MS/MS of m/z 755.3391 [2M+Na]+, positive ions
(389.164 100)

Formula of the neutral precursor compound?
C22H23FN2O2
Instrument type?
Bruker timsTOF Pro 2
Energy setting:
60 eV
CCS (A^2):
276.7
